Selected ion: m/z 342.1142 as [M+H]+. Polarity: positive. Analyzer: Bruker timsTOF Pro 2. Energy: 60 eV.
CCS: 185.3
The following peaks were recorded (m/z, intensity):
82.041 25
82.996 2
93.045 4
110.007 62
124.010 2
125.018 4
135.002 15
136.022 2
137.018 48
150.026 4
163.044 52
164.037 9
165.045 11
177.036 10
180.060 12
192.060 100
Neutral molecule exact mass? 341.1059
Formula: C15H15N7OS
How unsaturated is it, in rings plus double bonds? 12
Any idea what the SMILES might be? CCc1nc(NCCc2nnc3c(=O)[nH]ccn23)c2ccsc2n1
